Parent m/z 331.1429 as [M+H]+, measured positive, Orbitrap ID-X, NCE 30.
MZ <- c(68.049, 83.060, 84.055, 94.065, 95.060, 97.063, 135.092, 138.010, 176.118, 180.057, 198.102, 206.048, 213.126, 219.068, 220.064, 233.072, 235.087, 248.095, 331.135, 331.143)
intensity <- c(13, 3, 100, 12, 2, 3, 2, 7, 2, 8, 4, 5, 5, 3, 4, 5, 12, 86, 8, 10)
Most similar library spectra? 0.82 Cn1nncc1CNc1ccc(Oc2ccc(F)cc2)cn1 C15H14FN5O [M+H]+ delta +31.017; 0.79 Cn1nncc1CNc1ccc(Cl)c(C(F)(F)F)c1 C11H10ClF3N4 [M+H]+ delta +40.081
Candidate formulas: C8H23ClN8O2S (+0.9 ppm), C16H19ClN6 (-1.1 ppm), C15H29Cl2FS (+1.6 ppm), C19H17F3N2 (+3.8 ppm); 29 CHNOPSFCl formulas within 5 ppm
Q: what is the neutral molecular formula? C16H19ClN6
Deduced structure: c1ccc(-n2ncc(NCc3cnnn3C)c2C(C)C)c(Cl)c1
Proper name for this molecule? 1-(2-chlorophenyl)-N-[(1-methyl-1H-1,2,3-triazol-5-yl)methyl]-5-(propan-2-yl)-1H-pyrazol-4-amine
